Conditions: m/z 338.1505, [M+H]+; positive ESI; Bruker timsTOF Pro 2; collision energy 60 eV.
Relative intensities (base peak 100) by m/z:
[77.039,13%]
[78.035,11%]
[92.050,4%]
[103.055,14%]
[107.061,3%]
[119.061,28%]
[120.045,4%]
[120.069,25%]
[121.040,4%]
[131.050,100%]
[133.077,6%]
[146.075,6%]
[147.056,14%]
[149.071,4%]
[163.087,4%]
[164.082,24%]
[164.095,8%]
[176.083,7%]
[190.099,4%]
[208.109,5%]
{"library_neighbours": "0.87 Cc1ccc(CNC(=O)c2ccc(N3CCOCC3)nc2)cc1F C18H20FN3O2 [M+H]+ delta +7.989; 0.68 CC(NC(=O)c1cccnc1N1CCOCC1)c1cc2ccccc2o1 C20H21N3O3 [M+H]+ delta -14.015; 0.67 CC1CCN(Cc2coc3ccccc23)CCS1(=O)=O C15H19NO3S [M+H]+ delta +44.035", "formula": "C19H19N3O3", "groups": "amide; benzene ring; pyridine; morpholine; furan", "smiles": "O=C(NCc1cc2ccccc2o1)c1ccc(N2CCOCC2)nc1"}
